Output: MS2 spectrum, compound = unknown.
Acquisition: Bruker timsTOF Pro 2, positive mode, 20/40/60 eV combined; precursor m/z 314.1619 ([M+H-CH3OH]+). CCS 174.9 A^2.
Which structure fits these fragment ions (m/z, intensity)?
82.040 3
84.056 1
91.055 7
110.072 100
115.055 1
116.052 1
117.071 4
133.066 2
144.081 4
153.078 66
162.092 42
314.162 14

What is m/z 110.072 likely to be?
C5H8N3+
Loss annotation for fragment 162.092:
C6H8N4O
Assigned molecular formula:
C17H23N5O3
Total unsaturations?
9
Anyone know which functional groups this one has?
lactam, methoxy, tertiary amine, benzene ring
Proposed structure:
COc1cc(OC)cc(N2CCC(N(C)Cc3cn(C)nn3)C2=O)c1
